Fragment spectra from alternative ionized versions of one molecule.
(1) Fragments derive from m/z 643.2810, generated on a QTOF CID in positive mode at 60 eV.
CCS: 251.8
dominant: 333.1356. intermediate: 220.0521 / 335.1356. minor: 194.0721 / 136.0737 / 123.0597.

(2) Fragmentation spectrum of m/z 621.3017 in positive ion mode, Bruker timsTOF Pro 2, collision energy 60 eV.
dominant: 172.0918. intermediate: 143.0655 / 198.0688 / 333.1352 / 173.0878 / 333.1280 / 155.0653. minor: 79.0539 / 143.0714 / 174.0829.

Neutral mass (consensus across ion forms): 310.1459 from 643.2810 as [2M+Na]+; 310.1472 from 621.3017 as [2M+H]+
{"formula": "C14H22N4O2S", "fragments": "from the [2M+H]+ precursor, 198.0688 C8H12N3OS+; 172.0918 C7H14N3S+; 155.0653 C7H11N2S+; 143.0655 C6H11N2S+; 79.0539 C6H7+", "smiles": "O=C(NCc1nnc(C(C)(C)C)s1)NC1CC2CCC1O2", "name": "3-[(5-tert-butyl-1,3,4-thiadiazol-2-yl)methyl]-1-{7-oxabicyclo[2.2.1]heptan-2-yl}urea"}
